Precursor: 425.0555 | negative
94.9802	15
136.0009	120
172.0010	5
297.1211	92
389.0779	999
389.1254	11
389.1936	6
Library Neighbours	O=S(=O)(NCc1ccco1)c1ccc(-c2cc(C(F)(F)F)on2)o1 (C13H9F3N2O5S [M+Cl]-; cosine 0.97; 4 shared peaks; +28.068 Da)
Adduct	[M+Cl]-
Neutral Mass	390.0861
Formula	C16H17F3N2O4S
Fragments	389.0779 C16H16F3N2O4S-, 136.0009 C4HF3NO-
Neutral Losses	ClH (hydrogen chloride) to 389.0779
Name	N-[2-(CYCLOHEX-1-EN-1-YL)ETHYL]-5-[5-(TRIFLUOROMETHYL)-1,2-OXAZOL-3-YL]FURAN-2-SULFONAMIDE
Smiles	O=S(=O)(NCCC1=CCCCC1)c1ccc(-c2cc(C(F)(F)F)on2)o1
Instrument	Orbitrap ID-X
Collision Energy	NCE 20
